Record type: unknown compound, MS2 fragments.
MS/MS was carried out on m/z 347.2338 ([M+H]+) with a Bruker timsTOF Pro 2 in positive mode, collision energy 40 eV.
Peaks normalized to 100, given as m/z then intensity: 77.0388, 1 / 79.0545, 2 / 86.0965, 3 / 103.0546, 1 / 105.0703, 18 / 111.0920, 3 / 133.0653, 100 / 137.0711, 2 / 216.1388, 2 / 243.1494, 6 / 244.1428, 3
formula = C20H30N2O3
smiles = C1CCN(C(=O)c2cc(C)cc(C)c2)CC1C(=O)NC(C)(C)C(C)O
